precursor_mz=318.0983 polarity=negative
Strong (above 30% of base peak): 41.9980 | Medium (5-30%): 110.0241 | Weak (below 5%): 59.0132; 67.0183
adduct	[M-H]-
candidate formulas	C16H17NO6 (0.0 ppm), C11H24Cl2FN3S (+1.2 ppm), C10H18FN7S2 (+2.1 ppm), C9H23ClN3O5P (-2.5 ppm), C13H18FNO7 (-3.6 ppm); 27 CHNOPSFCl formulas within 5 ppm
formula	C16H17NO6
fragments	110.0241 C5H4NO2-; 59.0132 C2H3O2-; 41.9980 CNO-
groups	carboxylic acid; amide; methoxy; benzene ring; furan
smiles	COc1ccc(C(CC(=O)O)NC(=O)c2ccco2)cc1OC
instrument	Orbitrap ID-X
collision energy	NCE 60
